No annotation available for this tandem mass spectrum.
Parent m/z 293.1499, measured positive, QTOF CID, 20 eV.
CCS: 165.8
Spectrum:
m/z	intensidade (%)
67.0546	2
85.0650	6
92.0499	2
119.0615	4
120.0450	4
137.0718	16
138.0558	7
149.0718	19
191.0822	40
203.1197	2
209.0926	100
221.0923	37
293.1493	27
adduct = [M+H]+
precursor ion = C15H21N2O4+
formula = C15H20N2O4
rdbe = 7
smiles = Cc1cccc(C(=O)N(CCC(=O)O)C2CCOCC2)n1
